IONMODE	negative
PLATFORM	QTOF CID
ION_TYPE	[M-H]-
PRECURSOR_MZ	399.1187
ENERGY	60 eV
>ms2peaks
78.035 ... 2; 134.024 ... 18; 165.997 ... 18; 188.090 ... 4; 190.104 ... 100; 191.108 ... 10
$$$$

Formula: C21H21FN2O3S
Fragments: 190.104 C12H13FN-; 165.997 C7H4NO2S-
Rdbe: 12
Name: 2-{4'-fluoro-1',2'-dihydrospiro[cyclopentane-1,3'-indol]-1'-yl}-N-(4-methanesulfinylphenyl)-2-oxoacetamide
Smiles: CS(=O)c1ccc(NC(=O)C(=O)N2CC3(CCCC3)c3c(F)cccc32)cc1
